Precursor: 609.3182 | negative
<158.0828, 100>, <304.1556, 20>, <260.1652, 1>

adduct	[2M-H]-
formula	C17H23NO4
precursor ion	C34H45N2O8-
fragments	304.1556 C17H22NO4-, 158.0828 C7H12NO3-
smiles	Cc1ccc(C)c(CC(=O)N(CC(=O)O)C2CCOCC2)c1
name	2-[2-(2,5-dimethylphenyl)-N-(oxan-4-yl)acetamido]acetic acid
instrument	Bruker timsTOF Pro 2
collision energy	40 eV
ccs	249.2
